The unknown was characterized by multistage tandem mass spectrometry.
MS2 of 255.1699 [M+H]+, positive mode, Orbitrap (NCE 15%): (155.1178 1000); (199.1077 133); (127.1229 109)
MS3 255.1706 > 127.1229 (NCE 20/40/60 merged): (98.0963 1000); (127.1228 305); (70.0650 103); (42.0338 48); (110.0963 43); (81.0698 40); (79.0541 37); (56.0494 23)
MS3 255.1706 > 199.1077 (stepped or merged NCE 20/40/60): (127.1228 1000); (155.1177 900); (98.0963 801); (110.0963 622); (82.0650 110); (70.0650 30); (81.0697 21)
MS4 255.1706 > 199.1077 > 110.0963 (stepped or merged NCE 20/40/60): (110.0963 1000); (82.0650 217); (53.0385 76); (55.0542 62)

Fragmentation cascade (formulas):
C13H23N2O3+ -(C6H8O3)-> C7H15N2+
C13H23N2O3+ -(C4H8)-> C9H15N2O3+ -(C2H3NO3)-> C7H12N+
1. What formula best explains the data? C13H22N2O3
2. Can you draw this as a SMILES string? CC(C)(C)OC(=O)N1CCCCC12CCNC2=O
